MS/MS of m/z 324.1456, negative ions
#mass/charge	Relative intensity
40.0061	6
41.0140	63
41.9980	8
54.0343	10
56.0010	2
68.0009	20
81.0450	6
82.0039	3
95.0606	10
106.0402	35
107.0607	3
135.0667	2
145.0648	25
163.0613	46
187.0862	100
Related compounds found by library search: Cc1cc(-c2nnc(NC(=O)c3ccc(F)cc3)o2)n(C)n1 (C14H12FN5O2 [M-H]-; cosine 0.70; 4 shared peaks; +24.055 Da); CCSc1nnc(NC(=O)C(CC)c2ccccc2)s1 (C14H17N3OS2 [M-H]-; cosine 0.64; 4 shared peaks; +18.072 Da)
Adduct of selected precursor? [M-H]-
Best-fit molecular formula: C17H19N5O2
List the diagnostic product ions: 41.9980 = cyanate
Molecular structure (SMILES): Cc1cc(-c2nnc(NC(=O)Cc3ccc(C)c(C)c3)o2)n(C)n1
Which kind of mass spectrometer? Orbitrap ID-X
Collision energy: 60% (normalized)
